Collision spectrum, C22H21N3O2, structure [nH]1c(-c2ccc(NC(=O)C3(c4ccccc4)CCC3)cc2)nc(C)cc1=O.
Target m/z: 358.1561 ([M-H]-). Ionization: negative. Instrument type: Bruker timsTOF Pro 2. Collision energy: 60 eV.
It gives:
major, over 30%: 117.034 [C8H5O-]; 226.062 [C12H8N3O2-]
moderate, 5 to 30%: 184.063 [C11H8N2O-]; 199.072; 212.083 [C12H10N3O-]
minor, up to 5%: 143.025; 198.067 [C11H8N3O-]; 287.119
CCS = 198.5
